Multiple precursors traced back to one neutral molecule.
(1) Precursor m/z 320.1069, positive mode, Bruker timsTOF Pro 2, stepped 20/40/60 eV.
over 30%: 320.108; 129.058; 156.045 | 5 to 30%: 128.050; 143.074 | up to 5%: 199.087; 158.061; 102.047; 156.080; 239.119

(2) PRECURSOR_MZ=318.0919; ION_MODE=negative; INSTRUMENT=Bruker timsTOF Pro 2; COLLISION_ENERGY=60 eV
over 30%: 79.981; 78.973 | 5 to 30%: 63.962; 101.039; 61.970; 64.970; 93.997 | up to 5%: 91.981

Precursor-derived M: 319.0996 from 320.1069 as [M+H]+, 319.0992 from 318.0919 as [M-H]-.
Formula: C15H17N3O3S
Fragments: from the [M+H]+ precursor, 199.087 C12H11N2O+; 158.061 C10H8NO+; 156.045 C10H6NO+; 129.058 C9H7N+; 128.050 C9H6N+
Smiles: NS(=O)(=O)CC1CCN(C(=O)c2cncc3ccccc23)C1
